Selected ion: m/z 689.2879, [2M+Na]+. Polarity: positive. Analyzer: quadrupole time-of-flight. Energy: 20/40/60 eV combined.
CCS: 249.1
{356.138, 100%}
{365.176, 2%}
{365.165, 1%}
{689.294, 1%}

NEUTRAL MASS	333.1489
FORMULA	C17H20FN3O3
FRAGMENTS	356.138 C17H20FN3NaO3+
